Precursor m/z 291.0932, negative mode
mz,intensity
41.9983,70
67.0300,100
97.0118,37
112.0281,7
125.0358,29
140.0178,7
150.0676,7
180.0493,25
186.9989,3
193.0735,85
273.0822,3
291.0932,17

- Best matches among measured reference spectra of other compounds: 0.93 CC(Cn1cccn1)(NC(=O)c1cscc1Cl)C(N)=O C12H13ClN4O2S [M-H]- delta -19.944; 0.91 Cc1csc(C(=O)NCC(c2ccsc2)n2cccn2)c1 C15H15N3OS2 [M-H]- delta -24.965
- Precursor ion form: [M-H]-
- Determine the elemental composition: C13H16N4O2S
- Precursor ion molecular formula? C13H15N4O2S-
- Determine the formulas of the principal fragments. 193.0735 C8H9N4O2-; 67.0300 C3H3N2-; 41.9983 CNO-
- What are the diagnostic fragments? 41.9983 = cyanate
- Tentative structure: Cc1csc(C(=O)NC(C)(Cn2cccn2)C(N)=O)c1
- Instrument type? Orbitrap ID-X
- Energy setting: NCE 30%
